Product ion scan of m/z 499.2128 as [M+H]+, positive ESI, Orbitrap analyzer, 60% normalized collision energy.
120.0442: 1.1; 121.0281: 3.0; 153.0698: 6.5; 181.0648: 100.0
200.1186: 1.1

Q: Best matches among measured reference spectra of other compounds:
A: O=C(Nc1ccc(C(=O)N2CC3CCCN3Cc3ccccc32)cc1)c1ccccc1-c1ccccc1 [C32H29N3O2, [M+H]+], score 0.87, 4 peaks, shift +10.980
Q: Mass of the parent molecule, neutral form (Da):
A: 498.2056
Q: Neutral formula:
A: C32H26N4O2
Q: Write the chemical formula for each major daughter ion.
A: 181.0648 C13H9O+; 153.0698 C12H9+
Q: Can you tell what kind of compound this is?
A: Anilides
Q: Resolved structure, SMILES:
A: Cc1nc2c([nH]1)CCN(C(=O)c1ccc(NC(=O)c3ccccc3-c3ccccc3)cc1)c1ccccc1-2
Q: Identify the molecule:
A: Conivaptan
